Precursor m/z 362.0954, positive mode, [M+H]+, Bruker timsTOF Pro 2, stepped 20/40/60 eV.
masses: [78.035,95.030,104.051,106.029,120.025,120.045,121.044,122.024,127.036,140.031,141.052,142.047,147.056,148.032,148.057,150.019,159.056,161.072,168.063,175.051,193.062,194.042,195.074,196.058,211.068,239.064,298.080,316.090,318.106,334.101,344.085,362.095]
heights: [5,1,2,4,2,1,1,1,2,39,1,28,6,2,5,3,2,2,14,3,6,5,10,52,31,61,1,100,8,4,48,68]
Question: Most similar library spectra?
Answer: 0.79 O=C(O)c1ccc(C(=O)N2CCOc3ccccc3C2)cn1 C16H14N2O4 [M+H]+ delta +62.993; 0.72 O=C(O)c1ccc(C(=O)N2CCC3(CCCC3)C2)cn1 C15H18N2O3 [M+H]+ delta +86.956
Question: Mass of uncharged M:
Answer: 361.0874
Question: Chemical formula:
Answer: C17H13F2N3O4
Question: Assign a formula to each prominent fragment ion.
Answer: 344.085 C17H12F2N3O3+; 316.090 C16H12F2N3O2+; 239.064 C11H9F2N2O2+; 196.058 C10H8F2NO+; 140.031 C7H4F2N+
Question: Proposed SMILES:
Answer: O=C(NC1CCN(c2c(F)cccc2F)C1=O)c1ccc(C(=O)O)nc1
